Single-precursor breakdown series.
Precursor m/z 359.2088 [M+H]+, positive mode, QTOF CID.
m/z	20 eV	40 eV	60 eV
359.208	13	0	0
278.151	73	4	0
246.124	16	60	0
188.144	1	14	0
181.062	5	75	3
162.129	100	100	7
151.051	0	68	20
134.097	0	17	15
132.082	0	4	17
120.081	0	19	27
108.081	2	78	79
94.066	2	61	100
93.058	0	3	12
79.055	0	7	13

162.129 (C11H16N+) rules the low-energy spectrum, and 94.066 (C6H8N+) rules the high-energy one.
1. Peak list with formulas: 278.151 C14H20N3O3+, 246.124 C13H16N3O2+, 181.062 C8H9N2O3+, 162.129 C11H16N+, 151.051 C7H7N2O2+, 134.097 C9H12N+, 132.082 C9H10N+, 120.081 C8H10N+
2. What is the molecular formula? C19H26N4O3
3. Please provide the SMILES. Cn1cccc1C1CCCCCN1C(=O)c1ccc(=O)n(CCOC)n1
